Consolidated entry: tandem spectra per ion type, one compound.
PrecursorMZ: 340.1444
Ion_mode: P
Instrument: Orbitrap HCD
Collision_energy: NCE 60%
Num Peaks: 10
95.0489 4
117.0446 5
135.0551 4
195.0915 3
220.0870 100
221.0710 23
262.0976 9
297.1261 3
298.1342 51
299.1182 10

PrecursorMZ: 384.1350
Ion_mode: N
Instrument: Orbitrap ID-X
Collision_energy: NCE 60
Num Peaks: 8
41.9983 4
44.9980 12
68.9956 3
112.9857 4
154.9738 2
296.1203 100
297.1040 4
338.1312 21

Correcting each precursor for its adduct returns 339.1371 from 340.1444 as [M+H]+; 339.1368 from 384.1350 as [M+HCOO]-.
FORMULA: C22H17N3O
FRAGMENTS: from the [M+HCOO]- precursor, 338.1312 C22H16N3O-, 296.1203 C20H14N3-, 41.9983 CNO-
SMILES: CC(=O)Nc1ccc2nc(-c3ccccc3)c(-c3ccccc3)nc2c1
